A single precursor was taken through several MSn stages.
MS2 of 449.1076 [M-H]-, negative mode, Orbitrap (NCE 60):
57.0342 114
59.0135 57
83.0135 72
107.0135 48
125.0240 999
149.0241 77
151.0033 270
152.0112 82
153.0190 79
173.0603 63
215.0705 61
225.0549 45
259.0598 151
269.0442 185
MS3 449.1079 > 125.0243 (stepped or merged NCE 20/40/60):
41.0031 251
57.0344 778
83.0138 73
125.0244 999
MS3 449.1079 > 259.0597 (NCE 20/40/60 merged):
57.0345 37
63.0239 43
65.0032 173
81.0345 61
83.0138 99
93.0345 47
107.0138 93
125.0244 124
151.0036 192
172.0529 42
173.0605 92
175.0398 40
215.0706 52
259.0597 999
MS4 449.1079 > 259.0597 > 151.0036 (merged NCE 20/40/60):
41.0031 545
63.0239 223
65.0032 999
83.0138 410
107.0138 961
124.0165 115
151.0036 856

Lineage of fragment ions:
C21H21O11- -(C15H16O8)-> C6H5O3-
C21H21O11- -(C7H10O6)-> C14H11O5- -(C7H8O)-> C7H3O4-
{"formula": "C21H22O11", "smiles": "O=C1c2c(OC3OC(CO)C(O)C(O)C3O)cc(O)cc2OC1(O)Cc1ccc(O)cc1", "name": "Hovetrichoside C"}
